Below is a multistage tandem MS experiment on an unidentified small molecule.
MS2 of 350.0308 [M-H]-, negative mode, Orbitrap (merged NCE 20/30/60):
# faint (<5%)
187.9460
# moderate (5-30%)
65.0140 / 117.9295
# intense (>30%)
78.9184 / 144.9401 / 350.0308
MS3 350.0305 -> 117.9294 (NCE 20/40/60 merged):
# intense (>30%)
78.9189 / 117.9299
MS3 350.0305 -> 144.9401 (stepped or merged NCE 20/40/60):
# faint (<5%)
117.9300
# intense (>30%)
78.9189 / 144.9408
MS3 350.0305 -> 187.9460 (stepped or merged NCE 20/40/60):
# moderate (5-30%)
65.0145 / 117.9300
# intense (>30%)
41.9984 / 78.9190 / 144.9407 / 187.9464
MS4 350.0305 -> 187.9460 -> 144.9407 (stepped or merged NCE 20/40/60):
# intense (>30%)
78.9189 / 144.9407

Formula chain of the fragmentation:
C15H14BrFN3O- -(C12H12FNO)-> C3H2BrN2-
C15H14BrFN3O- -(C11H11F)-> C4H3BrN3O- -(CHNO)-> C3H2BrN2-
Question: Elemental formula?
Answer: C15H15BrFN3O
Question: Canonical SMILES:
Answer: O=C(c1[nH]ncc1Br)N1CCCC1Cc1cccc(F)c1
